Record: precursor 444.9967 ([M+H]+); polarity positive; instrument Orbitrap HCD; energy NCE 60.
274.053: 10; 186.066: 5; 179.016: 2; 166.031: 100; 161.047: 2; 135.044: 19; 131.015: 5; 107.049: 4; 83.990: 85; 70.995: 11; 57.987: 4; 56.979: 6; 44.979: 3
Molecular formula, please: C18H13BrN4O3S. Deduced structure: Brc1ccc(OCc2nnc3sc(C4COc5ccccc5O4)nn23)cc1.
